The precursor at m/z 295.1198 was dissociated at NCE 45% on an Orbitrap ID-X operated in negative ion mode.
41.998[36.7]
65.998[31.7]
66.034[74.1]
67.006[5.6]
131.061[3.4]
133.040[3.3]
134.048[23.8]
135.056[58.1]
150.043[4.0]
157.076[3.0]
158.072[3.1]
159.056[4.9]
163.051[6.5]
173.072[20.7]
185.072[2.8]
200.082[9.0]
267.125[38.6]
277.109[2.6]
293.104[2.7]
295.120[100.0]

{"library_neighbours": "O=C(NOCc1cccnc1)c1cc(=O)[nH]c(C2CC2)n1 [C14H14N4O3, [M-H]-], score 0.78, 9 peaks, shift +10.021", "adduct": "[M-H]-", "neutral_mass": "296.1273", "candidate_formulas": "C16H16N4O2 (-0.8 ppm), C8H20N6O4S (+1.4 ppm), C15H20O6 (+3.7 ppm), C11H19F3N4S (-4.0 ppm); 17 CHNOPSFCl formulas within 5 ppm", "formula": "C16H16N4O2", "fragments": "267.125 C15H15N4O-; 135.056 C7H7N2O-; 134.048 C7H6N2O-; 66.034 C4H4N-; 41.998 CNO-", "smiles": "O=C(c1cc(=O)[nH]c(C2CC2)n1)N1CCCc2ncccc21"}
